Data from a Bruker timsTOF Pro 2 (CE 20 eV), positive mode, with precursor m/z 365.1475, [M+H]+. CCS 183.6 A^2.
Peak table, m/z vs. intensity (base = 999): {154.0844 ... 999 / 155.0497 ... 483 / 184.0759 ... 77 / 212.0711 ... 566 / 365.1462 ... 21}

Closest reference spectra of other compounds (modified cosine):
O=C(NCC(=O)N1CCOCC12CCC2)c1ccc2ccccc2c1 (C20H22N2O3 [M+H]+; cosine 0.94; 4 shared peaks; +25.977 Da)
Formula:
C19H19F3N2O2
Structural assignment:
c1cc(C(=O)NCC(=O)N2CCCC(C(F)(F)F)C2)cc2ccccc12
